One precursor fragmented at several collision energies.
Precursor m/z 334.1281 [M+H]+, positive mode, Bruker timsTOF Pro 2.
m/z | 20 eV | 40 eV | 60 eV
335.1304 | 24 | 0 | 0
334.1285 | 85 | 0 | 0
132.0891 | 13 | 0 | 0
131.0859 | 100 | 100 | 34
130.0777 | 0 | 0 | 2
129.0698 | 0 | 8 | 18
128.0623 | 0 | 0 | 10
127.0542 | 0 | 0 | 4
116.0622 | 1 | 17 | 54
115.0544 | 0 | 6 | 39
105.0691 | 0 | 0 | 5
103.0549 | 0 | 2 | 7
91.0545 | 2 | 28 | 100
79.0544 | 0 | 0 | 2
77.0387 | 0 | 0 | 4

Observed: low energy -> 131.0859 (C10H11+) base peak; high energy -> 91.0545 (C7H7+) base peak.
Fragment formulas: 131.0859 C10H11+; 129.0698 C10H9+; 115.0544 C9H7+; 91.0545 C7H7+. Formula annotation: C16H14F3N5. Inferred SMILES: FC(F)(F)c1nc(NCc2ccc(C3CC3)cc2)c2nc[nH]c2n1. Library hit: N-[(4-cyclopropylphenyl)methyl]-2-(trifluoromethyl)-9H-purin-6-amine.
